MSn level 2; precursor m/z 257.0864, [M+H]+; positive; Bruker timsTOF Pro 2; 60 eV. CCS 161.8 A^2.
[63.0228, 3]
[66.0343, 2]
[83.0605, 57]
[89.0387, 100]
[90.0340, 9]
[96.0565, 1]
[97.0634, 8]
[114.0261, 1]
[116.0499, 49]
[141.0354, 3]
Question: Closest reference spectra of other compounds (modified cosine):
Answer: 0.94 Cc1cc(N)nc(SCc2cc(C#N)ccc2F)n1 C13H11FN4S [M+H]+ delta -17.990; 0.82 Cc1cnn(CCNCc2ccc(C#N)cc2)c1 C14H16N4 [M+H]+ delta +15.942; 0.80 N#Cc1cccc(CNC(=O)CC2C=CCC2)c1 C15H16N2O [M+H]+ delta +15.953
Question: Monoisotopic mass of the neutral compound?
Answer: 256.0783
Question: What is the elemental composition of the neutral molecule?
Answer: C13H12N4S
Question: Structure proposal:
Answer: Cc1cc(N)nc(SCc2cccc(C#N)c2)n1
